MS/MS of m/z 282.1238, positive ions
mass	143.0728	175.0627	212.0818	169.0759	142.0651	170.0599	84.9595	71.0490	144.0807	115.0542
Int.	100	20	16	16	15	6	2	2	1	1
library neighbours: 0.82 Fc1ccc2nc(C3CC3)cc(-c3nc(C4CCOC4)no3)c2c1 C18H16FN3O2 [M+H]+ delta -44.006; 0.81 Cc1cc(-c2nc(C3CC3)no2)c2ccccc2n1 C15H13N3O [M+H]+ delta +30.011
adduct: [M+H]+
candidate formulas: C7H17FN7O2P (-0.1 ppm), C16H15N3O2 (+0.3 ppm), C9H15N9S (-2.1 ppm); 12 CHNOPSFCl formulas within 5 ppm
formula: C16H15N3O2
smiles: Cc1ccnc2ccc(-c3nc(C4CCCO4)no3)cc12
instrument: Orbitrap ID-X
collision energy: NCE 60%
